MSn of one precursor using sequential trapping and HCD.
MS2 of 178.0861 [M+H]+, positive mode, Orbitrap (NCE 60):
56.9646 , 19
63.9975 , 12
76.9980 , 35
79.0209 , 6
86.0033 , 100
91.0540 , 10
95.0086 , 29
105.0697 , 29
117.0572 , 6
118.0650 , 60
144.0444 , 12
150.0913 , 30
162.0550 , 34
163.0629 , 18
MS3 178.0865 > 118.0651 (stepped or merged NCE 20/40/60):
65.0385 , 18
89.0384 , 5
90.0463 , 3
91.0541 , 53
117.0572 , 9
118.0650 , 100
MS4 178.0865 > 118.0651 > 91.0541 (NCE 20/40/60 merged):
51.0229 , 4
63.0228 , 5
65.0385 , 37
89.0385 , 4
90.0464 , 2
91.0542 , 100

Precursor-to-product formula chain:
C10H12NO2+ -(C2H4O2)-> C8H8N+ -(CHN)-> C7H7+
{"formula": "C10H11NO2", "smiles": "CN1CCc2ccc(C(=O)O)cc21", "name": "1-methylindoline-6-carboxylic acid"}
